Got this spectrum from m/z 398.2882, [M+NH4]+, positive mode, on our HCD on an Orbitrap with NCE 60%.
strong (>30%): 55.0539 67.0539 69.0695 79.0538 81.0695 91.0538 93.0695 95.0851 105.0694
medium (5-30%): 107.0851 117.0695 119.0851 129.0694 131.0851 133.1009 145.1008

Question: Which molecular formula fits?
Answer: C22H36O5
Question: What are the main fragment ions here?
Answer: 91.0538 C7H7+; 81.0695 C6H9+; 67.0539 C5H7+
Question: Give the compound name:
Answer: Limaprost
Question: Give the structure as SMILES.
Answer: CCCCC(C)CC(O)C=CC1C(O)CC(=O)C1CCCCC=CC(=O)O
